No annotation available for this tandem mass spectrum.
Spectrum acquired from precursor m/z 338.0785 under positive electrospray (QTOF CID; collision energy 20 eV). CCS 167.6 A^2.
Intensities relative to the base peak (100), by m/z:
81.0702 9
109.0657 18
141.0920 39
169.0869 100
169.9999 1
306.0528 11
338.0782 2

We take [M+H]+, so the intact neutral weighs 338.0785 - 1.0073 = 337.0712 Da.
Accurate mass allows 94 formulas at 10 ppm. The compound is C12H14F3N3O3S (+1.3 ppm, 6 rings plus double bonds).
Interpretation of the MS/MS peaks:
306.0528 C11H11F3N3O2S+, loss of methanol (CH4O)
169.0869 C9H13O3+, loss of C3H2F3N3S
141.0920 C8H13O2+, loss of C4H2F3N3OS
81.0702 C6H9+, loss of C6H6F3N3O3S
Likely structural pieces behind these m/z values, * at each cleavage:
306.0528 *C(=O)C1CCCC(C(=O)Nc2nnc(C(F)(F)F)s2)C1
169.0869 *C(=O)C1CCCC(C(=O)OC)C1
141.0920 *C1CCCC(C(=O)OC)C1
81.0702 *C1CCCC(*)C1
Top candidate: methyl 3-{[5-(trifluoromethyl)-1,3,4-thiadiazol-2-yl]carbamoyl}cyclohexane-1-carboxylate, C12H14F3N3O3S, SMILES COC(=O)C1CCCC(C(=O)Nc2nnc(C(F)(F)F)s2)C1
